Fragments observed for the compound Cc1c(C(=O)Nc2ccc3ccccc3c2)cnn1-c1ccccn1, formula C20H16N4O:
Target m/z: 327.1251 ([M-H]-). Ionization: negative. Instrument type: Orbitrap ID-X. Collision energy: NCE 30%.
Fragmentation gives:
"Peak m/z","Relative"
"142.065","100"
"158.072","38"
"64.019","17"
"184.050","10"
